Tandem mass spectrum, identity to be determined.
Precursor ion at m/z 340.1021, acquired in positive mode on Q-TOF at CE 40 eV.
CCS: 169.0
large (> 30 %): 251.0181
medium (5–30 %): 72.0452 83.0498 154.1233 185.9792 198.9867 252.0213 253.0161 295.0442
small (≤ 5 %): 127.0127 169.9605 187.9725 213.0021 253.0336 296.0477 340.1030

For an [M+H]+ ion, the uncharged species has mass 340.1021 - 1.0073 = 339.0948 Da.
The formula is C15H22BrN3O (+0.6 ppm, RDBE 6).
So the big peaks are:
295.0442 C13H16BrN2O+, loss of dimethylamine or ethylamine (C2H7N)
251.0181 C11H12BrN2+, loss of C4H11NO
198.9867 C7H8BrN2+, loss of C8H15NO
154.1233 C9H16NO+, loss of C6H7BrN2
72.0452 C3H6NO+, loss of C12H17BrN2
Fragmentation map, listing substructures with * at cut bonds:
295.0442 *C(=O)CC1CCN(c2ccc(Br)c(C)n2)CC1
251.0181 *C1CCN(c2ccc(Br)c(C)n2)CC1
154.1233 *CCC(CC*)CC(=O)N(C)C
72.0452 *C(=O)N(C)C
Identified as Cc1nc(N2CCC(CC(=O)N(C)C)CC2)ccc1Br (molecular formula C15H22BrN3O).
